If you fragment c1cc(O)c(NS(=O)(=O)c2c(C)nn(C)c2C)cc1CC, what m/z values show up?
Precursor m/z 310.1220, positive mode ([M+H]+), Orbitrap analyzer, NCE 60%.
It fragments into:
- dominant (30-100%): 111.091,110.084
- intermediate (5-30%): 175.054,158.051,137.083,136.076,122.060,109.076,108.080,94.065,93.057,91.054,70.065,56.049
- minor (0-5%): 126.078,109.065,95.060,82.065,66.033,42.034
